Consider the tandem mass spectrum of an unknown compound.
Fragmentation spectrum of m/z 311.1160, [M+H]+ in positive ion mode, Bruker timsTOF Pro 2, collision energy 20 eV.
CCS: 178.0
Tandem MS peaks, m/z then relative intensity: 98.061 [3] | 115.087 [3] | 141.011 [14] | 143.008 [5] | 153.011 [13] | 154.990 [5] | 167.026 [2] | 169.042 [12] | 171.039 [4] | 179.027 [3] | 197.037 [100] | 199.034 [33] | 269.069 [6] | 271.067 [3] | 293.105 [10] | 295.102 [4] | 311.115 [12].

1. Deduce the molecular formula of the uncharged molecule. C15H19ClN2O3
2. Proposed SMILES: CCCOc1ccc(Cl)cc1C(=O)NCC1CCC(=O)N1
3. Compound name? 5-chloro-N-[(5-oxopyrrolidin-2-yl)methyl]-2-propoxybenzamide
